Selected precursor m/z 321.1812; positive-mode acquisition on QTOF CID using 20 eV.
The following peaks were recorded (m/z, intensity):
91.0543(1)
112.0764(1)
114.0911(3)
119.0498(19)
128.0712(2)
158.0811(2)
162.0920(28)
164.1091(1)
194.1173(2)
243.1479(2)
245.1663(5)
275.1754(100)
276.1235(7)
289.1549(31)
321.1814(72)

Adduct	[M+H]+
Neutral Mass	320.1736
Precursor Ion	C17H25N2O4+
Fragments	289.1549 C16H21N2O3+, 275.1754 C16H23N2O2+, 162.0920 C10H12NO+
Neutral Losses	CH4O (methanol) to 289.1549, CH2O2 (formic acid (or H2O + CO)) to 275.1754
Formula	C17H24N2O4
Rdbe	7
Groups	carboxylic acid, amide, methoxy, tertiary amine, benzene ring, pyrrolidine
Name	1-{[3-(dimethylcarbamoyl)phenyl]methyl}-2-(methoxymethyl)pyrrolidine-2-carboxylic acid
Smiles	COCC1(C(=O)O)CCCN1Cc1cccc(C(=O)N(C)C)c1
